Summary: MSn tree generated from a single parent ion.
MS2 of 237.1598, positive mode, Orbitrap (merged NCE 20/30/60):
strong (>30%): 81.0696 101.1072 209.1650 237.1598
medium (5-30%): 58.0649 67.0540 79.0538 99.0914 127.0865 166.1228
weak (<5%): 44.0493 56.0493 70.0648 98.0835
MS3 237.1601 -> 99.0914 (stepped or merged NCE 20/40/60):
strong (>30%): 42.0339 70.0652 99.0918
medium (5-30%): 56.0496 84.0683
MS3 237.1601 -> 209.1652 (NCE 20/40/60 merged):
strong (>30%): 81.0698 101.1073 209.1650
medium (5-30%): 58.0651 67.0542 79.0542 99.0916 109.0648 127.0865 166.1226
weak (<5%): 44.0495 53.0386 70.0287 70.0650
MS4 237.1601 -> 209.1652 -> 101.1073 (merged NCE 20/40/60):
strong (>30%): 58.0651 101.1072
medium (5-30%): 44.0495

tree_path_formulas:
C13H21N2O2+ -(C8H10O2)-> C5H11N2+
C13H21N2O2+ -(CO)-> C12H21N2O+ -(C7H8O)-> C5H13N2+
Give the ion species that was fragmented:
[M+H-H2O]+
Which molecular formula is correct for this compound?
C13H22N2O3
Suggested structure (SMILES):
N1(C)CCN(C(=O)CC2(C(=O)O)CCCC2)CC1
